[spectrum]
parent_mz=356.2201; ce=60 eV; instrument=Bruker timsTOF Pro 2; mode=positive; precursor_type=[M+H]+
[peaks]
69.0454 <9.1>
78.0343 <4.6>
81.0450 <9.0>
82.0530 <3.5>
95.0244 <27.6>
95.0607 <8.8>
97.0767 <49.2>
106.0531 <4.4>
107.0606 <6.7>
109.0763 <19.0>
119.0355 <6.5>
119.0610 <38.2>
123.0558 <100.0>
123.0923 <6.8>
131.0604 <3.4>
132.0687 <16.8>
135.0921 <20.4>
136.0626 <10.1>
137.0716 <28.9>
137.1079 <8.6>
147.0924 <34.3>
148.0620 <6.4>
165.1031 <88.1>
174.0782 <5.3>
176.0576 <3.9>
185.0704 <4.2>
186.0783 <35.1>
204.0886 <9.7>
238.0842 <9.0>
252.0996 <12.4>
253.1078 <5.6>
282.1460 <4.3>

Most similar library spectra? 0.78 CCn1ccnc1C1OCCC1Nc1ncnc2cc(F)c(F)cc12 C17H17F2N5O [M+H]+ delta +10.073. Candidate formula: C18H25N7O. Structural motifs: imidazole; pyrazole; pyrimidine. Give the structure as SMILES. CCn1ccnc1C1OCCC1Nc1ncnc2c1cnn2C(C)(C)C.
